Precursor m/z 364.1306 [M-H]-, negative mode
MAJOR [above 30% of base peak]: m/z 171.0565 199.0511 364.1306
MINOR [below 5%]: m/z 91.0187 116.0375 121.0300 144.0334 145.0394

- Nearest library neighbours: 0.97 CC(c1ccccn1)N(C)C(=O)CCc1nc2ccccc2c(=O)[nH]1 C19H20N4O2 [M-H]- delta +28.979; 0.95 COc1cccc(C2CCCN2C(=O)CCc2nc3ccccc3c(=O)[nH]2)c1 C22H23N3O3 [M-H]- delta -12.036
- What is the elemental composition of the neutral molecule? C20H19N3O4
- Looking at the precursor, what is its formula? C20H18N3O4-
- What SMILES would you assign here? CN(Cc1ccc2c(c1)OCO2)C(=O)CCc1nc2ccccc2c(=O)[nH]1
- Which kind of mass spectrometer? Bruker timsTOF Pro 2
- Energy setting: 20/40/60 eV combined
- Collision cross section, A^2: 185.3
